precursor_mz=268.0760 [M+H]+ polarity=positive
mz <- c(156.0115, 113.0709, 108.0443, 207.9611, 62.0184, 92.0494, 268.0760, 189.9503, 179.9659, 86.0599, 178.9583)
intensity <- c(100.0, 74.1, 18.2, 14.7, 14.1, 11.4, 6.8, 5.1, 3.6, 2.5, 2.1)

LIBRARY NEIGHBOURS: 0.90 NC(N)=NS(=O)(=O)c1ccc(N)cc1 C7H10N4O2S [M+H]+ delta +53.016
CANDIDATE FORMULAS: C11H10F5NO (+1.8 ppm), C7H12F2N5O2P (-3.5 ppm), C11H13N3O3S (+3.6 ppm), C8H12ClF2N5O (-4.2 ppm), C9H15F2N3S2 (+4.4 ppm); 13 CHNOPSFCl formulas within 5 ppm
FORMULA: C11H13N3O3S
FRAGMENTS: 156.0115 C6H6NO2S+, 113.0709 C5H9N2O+, 92.0494 C6H6N+
CLASS: Benzenesulfonamides
SMILES: N(c1onc(C)c1C)S(=O)(=O)c1ccc(N)cc1
NAME: sulfisoxazole
INSTRUMENT: Orbitrap ID-X
COLLISION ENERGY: NCE 20
